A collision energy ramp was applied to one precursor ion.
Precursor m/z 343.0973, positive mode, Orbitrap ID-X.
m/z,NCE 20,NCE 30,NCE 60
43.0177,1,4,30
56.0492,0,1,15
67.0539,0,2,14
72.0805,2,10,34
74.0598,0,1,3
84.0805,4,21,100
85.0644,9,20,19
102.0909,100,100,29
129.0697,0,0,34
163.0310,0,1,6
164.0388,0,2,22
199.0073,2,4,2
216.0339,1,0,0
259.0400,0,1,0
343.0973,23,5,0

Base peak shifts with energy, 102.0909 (C5H12NO+) first, then 84.0805 (C5H10N+) at the top of the ramp.
Which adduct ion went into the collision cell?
[M+H]+
Best-fit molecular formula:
C16H20Cl2N2O2
Structure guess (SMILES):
CC1OCCC1NC(=O)NC1CC(c2ccc(Cl)c(Cl)c2)C1
